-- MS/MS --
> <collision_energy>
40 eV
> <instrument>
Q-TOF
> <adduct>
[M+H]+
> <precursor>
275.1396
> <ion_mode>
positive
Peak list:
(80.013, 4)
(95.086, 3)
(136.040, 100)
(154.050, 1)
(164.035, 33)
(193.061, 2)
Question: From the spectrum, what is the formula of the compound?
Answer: C15H18N2O3
Question: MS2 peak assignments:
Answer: 164.035 C8H6NO3+, 136.040 C7H6NO2+, 80.013 C4H2NO+
Question: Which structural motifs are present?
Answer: amide, pyridine, pyrrolidine
Question: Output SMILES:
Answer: C1COc2nc(C(=O)N3CCC4CCCC43)ccc2O1
